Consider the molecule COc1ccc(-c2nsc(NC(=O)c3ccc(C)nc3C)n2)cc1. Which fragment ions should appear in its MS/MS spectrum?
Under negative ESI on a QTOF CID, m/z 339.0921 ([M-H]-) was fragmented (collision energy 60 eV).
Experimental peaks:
m/z|int %|Annotation
174.068|100|
131.061|17|C8H7N2-
106.067|9|C7H8N-
156.057|7|
